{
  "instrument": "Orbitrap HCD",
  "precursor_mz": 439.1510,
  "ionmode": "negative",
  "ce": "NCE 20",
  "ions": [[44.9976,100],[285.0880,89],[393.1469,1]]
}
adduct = [M+HCOO]-
formula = C22H22N2O5
rdbe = 13
smiles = O=C(NCC(=O)N1CCC2(CC1)OC(=O)c1ccccc12)OCc1ccccc1
